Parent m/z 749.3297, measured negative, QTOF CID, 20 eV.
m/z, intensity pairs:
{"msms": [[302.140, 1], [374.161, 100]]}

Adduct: [2M-H]-
Formula: C20H25NO6
Fragments: 374.161 C20H24NO6-
Smiles: O=C(O)CCN(C(=O)C1CC1c1ccc2c(c1)OCCO2)C1CCOCC1
